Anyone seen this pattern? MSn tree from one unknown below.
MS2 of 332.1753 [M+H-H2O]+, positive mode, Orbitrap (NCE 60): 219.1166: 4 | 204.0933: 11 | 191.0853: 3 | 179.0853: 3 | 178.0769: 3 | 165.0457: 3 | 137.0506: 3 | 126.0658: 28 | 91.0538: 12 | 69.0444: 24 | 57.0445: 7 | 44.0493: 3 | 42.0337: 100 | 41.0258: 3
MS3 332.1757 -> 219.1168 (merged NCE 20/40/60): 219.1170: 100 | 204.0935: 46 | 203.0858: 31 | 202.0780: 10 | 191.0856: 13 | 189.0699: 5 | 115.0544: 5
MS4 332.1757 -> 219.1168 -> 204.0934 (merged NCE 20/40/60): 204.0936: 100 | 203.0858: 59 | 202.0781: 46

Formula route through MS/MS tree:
C21H22N3O+ -(C4H7N3O)-> C17H15+ -(CH3)-> C16H12+
Question: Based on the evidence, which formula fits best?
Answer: C21H23N3O2
Question: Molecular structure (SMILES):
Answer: Cc1noc(CN2CCC(O)(c3ccc(-c4ccccc4)cc3)CC2)n1
